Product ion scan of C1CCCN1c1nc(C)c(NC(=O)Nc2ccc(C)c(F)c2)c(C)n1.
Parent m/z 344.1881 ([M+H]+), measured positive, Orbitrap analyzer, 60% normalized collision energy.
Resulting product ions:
55.054 3 C4H7+
151.098 2 C7H11N4+
165.077 3 C7H9N4O+
177.077 53 C8H9N4O+
191.129 3 C10H15N4+
193.145 3 C10H17N4+
217.108 30 C11H13N4O+
219.124 100 C11H15N4O+
